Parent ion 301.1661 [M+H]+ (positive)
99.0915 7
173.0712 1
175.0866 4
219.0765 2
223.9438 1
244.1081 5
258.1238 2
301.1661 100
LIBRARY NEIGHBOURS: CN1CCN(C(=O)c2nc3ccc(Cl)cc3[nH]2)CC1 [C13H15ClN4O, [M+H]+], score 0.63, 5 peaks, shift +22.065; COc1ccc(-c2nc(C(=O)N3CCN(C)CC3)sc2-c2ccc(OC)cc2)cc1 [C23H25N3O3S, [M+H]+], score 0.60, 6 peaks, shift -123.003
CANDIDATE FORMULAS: C16H20N4O2 (+0.7 ppm), C13H24ClF3N2 (+2.7 ppm), C11H21ClN8 (+3.5 ppm); 13 CHNOPSFCl formulas within 5 ppm
FORMULA: C16H20N4O2
RDBE: 9
SMILES: CCn1c(=O)c(C(=O)N2CCN(C)CC2)nc2ccccc21
NAME: 1-ETHYL-3-(4-METHYLPIPERAZINE-1-CARBONYL)-1,2-DIHYDROQUINOXALIN-2-ONE
INSTRUMENT: Orbitrap ID-X
COLLISION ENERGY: 20% (normalized)
